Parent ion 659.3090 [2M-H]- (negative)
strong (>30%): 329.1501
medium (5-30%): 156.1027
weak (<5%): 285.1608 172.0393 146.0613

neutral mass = 330.1580
formula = C18H22N2O4
precursor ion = C36H43N4O8-
fragments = 329.1501 C18H21N2O4-, 285.1608 C17H21N2O2-, 156.1027 C8H14NO2-
rdbe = 9
smiles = O=C(O)CCC1CCCCN1C(=O)CN1Cc2ccccc2C1=O
instrument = Bruker timsTOF Pro 2
collision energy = stepped 20/40/60 eV
ccs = 252.9
